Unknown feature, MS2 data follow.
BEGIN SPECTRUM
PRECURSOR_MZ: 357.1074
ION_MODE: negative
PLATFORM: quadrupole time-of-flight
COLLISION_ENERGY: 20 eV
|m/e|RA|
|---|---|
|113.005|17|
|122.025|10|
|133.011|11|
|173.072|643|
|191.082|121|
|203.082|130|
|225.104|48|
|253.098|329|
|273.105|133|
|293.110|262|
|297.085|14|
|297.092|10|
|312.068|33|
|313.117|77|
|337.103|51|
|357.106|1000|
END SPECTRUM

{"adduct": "[M-H]-", "formula": "C16H17F3N2O4", "rdbe": "8", "smiles": "CC(=O)NCc1ccc(C(=O)N2CC(C(=O)O)C(C(F)(F)F)C2)cc1"}
